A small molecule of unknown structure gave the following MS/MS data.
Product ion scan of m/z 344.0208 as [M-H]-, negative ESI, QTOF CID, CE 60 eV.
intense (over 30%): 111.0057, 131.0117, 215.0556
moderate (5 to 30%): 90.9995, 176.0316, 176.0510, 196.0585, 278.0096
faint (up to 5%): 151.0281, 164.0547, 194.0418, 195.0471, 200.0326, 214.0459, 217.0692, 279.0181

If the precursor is [M-H]-, then M = 344.0208 + 1.0073 = 345.0281 Da.
Accurate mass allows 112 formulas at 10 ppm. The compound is C14H10F3NO4S (-0.5 ppm, 9 rings plus double bonds).
Fragment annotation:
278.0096 C13H6F2NO2S-, loss of CH3FO2
131.0117 C6H2F3-, loss of C8H7NO4S
111.0057 C6HF2-, loss of C8H8FNO4S
90.9995 C6F-, loss of C8H9F2NO4S
Annotation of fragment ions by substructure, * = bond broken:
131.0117 *c1c(F)cc(F)cc1F
The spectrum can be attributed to 2-[3-(2,4,6-trifluorobenzenesulfonamido)phenyl]acetic acid, C14H10F3NO4S, O=C(O)Cc1cccc(NS(=O)(=O)c2c(F)cc(F)cc2F)c1.
